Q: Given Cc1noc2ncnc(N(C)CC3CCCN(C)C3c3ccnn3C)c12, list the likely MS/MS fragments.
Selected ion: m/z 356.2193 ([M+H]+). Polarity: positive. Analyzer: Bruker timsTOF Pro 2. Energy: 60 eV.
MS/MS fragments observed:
177.0776  98%
150.0665  15%
122.0717  13%
110.0969  100%
107.0609  35%
107.0246  71%
97.0888  17%
96.0812  21%
96.0567  59%
95.0619  97%
94.0657  17%
93.0453  36%
83.0609  24%
83.0245  34%
82.0657  13%
82.0293  20%
81.0452  22%
80.0500  12%
79.0297  25%
69.0454  64%
